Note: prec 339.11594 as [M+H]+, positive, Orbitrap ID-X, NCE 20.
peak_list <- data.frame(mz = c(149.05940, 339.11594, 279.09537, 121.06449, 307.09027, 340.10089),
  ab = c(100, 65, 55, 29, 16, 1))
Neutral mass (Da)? 338.1089. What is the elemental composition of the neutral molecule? C19H18N2O2S. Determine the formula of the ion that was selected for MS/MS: C19H19N2O2S+. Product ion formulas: 279.09537 C17H15N2S+, 149.05940 C9H9O2+, 121.06449 C8H9O+. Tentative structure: COC(=O)C(Sc1nc2c(cc1C#N)CCCC2)c1ccccc1. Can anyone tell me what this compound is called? methyl [(3-cyano-5,6,7,8-tetrahydro-2-quinolinyl)sulfanyl](phenyl)acetate.
